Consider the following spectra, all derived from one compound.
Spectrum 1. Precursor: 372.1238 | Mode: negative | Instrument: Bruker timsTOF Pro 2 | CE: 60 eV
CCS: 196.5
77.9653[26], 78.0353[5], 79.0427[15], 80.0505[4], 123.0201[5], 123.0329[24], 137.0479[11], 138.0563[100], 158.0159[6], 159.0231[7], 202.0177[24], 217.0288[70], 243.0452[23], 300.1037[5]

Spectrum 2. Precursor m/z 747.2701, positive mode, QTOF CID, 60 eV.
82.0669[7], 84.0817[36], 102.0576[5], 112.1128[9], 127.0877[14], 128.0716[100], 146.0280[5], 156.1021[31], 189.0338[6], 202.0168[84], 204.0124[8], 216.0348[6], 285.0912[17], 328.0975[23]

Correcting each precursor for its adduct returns 373.1311 from 372.1238 as [M-H]-, 373.1314 from 747.2701 as [2M+H]+.
What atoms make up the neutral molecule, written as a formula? C15H23N3O6S. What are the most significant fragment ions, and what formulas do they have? from the [M-H]- precursor, 217.0288 C7H9N2O4S-; 202.0177 C7H8NO4S-; 138.0563 C7H8NO2-; 123.0329 C6H5NO2-; 77.9653 NO2S-. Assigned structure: CCOC(=O)N1CCC(NS(=O)(=O)c2cc(C(=O)OC)n(C)c2)CC1.
